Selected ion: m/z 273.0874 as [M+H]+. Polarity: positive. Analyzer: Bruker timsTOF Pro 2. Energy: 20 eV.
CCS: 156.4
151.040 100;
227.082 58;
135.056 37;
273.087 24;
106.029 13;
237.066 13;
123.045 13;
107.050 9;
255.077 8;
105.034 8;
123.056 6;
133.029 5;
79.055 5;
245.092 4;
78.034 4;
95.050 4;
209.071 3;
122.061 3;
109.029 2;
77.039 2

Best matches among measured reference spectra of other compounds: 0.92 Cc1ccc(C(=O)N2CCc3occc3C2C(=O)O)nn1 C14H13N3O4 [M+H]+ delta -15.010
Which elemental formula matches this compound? C14H12N2O4
Product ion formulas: 255.077 C14H11N2O3+; 237.066 C14H9N2O2+; 227.082 C13H11N2O2+; 151.040 C8H7O3+; 135.056 C7H7N2O+; 123.045 C7H7O2+; 107.050 C7H7O+; 106.029 C6H4NO+
Give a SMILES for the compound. O=C(O)C1c2ccoc2CCN1C(=O)c1ccccn1
Record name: 5-(pyridine-2-carbonyl)-4H,5H,6H,7H-furo[3,2-c]pyridine-4-carboxylic acid
